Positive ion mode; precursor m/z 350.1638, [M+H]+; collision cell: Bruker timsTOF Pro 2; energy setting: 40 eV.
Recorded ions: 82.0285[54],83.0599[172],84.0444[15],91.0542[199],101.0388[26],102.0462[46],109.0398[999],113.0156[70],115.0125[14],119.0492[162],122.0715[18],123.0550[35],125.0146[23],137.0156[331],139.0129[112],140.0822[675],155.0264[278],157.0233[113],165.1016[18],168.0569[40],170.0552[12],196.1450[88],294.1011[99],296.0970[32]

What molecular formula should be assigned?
C18H24ClN3O2
Which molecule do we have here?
1-tert-butyl-N-[1-(4-chlorophenyl)-2-hydroxyethyl]-N,3-dimethyl-1H-pyrazole-4-carboxamide
Candidate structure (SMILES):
Cc1nn(C(C)(C)C)cc1C(=O)N(C)C(CO)c1ccc(Cl)cc1
